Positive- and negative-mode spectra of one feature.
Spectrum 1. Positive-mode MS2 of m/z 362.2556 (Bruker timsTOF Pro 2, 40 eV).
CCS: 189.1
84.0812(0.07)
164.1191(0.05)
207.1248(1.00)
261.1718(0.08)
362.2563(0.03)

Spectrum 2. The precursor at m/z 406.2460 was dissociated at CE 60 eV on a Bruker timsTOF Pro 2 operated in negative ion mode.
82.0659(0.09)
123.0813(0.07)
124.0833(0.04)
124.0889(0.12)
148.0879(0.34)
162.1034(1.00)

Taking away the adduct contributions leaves 361.2483 from 362.2556 as [M+H]+; 361.2478 from 406.2460 as [M+HCOO]-.
{"formula": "C19H31N5O2", "fragments": "from the [M+HCOO]- precursor, 162.1034 C9H12N3-, 148.0879 C8H10N3-, 124.0889 C6H10N3-, 123.0813 C8H11O-, 82.0659 C5H8N-", "smiles": "CC(C)c1nnc2n1CC(NC(=O)N1CCCC(OC3CCC3)C1)CC2"}
